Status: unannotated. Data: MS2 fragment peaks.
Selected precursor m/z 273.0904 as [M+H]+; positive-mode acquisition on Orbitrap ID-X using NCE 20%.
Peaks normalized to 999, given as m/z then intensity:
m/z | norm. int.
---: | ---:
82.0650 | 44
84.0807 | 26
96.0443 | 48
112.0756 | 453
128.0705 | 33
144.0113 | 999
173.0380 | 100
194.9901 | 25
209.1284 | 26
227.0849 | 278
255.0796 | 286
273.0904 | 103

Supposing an [M+H]+ ion, M works out to 273.0904 - 1.0073 = 272.0831 Da.
Mass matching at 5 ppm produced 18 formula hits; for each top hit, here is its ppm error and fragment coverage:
C11H16N2O4S +0.2 ppm, 99%
C9H10F2N6O2 -0.8 ppm, 98%
C9H18F2N2OS2 +1.0 ppm, 35%
C11H13F5O2 -1.6 ppm, 29%
The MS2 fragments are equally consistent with C11H16N2O4S and with C9H10F2N6O2; C11H16N2O4S is the formula (+0.2 ppm, RDBE 5).
So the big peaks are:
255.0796 C11H15N2O3S+, loss of water (H2O)
227.0849 C10H15N2O2S+, loss of formic acid (or H2O + CO) (CH2O2)
173.0380 C6H9N2O2S+, loss of C5H8O2
144.0113 C5H6NO2S+, loss of C6H11NO2
128.0705 C6H10NO2+, loss of C5H7NO2S
112.0756 C6H10NO+, loss of C5H7NO3S
96.0443 C5H6NO+, loss of C6H11NO3S
82.0650 C5H8N+, loss of C6H9NO4S
These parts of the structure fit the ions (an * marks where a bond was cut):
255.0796 *C(=O)C1CCN(S(=O)(=O)c2ccn(C)c2)CC1
227.0849 *C1CCN(S(=O)(=O)c2ccn(C)c2)CC1
144.0113 *S(=O)(=O)c1ccn(C)c1
128.0705 *N1CCC(C(=O)O)CC1
Pretty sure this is Cn1ccc(S(=O)(=O)N2CCC(C(=O)O)CC2)c1 - formula checks out as C11H16N2O4S.
